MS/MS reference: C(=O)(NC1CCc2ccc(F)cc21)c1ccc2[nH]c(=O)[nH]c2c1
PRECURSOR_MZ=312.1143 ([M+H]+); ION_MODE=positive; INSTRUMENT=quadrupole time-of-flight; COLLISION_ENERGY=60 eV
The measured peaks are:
up to 5%: [83.029]
5 to 30%: [80.049	92.050	105.045	107.060	161.036]
over 30%: [109.045	115.055	133.045	135.060]
CCS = 177.9
